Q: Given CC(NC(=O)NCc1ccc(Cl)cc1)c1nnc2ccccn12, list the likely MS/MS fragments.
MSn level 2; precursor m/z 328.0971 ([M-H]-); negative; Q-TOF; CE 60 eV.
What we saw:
Mass:
91.0298, 92.0286, 110.9993, 118.0413, 172.0398
relative abundance:
217, 57, 140, 999, 57
assignment:
-, -, C6H4Cl-, C6H4N3-, -
CCS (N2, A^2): 177.6
